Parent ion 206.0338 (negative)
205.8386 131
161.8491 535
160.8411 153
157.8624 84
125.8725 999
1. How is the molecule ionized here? [M+Cl]-
2. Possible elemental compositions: C6H9N3O3 (0.0 ppm), C4H11F2N3S (+1.3 ppm)
3. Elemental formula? C6H9N3O3
4. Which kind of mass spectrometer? Orbitrap ID-X
5. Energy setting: NCE 15%
